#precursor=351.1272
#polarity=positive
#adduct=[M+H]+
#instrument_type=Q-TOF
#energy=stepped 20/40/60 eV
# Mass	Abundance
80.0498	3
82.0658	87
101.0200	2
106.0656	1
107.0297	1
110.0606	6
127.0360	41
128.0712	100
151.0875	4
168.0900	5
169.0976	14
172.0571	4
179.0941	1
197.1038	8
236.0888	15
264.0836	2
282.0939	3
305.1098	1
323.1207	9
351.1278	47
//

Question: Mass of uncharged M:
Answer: 350.1190
Question: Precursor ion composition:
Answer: C16H17F2N4O3+
Question: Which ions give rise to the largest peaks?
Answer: 236.0888 C13H12F2NO+; 197.1038 C8H13N4O2+; 172.0571 C8H8F2NO+; 128.0712 C6H10NO2+; 127.0360 C7H5F2+; 110.0606 C6H8NO+; 82.0658 C5H8N+
Question: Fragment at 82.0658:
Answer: C5H8N+
Question: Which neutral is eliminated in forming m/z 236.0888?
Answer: C3H5N3O2
Question: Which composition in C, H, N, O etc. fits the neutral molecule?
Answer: C16H16F2N4O3
Question: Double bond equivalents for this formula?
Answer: 10
Question: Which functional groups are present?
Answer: carboxylic acid; amide; benzene ring; aryl fluoride
Question: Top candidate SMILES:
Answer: O=C(Cc1cccc(F)c1F)NC1CC(C(=O)O)CC1n1ccnn1
